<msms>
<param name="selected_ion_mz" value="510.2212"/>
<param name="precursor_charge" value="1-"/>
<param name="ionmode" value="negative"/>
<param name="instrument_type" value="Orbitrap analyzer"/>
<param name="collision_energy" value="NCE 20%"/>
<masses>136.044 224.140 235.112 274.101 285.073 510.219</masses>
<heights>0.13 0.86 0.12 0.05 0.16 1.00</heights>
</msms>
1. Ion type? [M-H]-
2. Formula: C23H37N5O4S2
3. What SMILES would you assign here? CCNCCS(=O)(=O)NCC1(c2ccccc2)SC(NC(=O)C(C)(C)C)=NN1C(=O)C(C)(C)C
4. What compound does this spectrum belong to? Litronesib
